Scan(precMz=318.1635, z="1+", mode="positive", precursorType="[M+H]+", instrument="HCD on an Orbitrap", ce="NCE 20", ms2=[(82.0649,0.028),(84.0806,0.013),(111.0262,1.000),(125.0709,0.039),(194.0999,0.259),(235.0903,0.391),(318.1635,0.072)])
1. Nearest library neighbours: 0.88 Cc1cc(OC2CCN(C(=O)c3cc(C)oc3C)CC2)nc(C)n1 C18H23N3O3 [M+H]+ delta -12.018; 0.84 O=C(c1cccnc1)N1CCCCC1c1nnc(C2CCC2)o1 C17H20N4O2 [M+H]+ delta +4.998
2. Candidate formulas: C17H23N3OS (+0.1 ppm), C15H25FNO3P (+1.9 ppm), C13H26ClF2NO3 (-2.2 ppm), C14H21F2N3O3 (+3.5 ppm); 14 CHNOPSFCl formulas within 5 ppm
3. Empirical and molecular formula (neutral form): C17H23N3OS
4. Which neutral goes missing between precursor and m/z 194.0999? C6H8N2O
5. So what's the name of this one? 5-ethyl-2-({1-[(3-methylthiophen-2-yl)methyl]piperidin-4-yl}oxy)pyrimidine
6. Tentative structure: CCc1cnc(OC2CCN(Cc3sccc3C)CC2)nc1
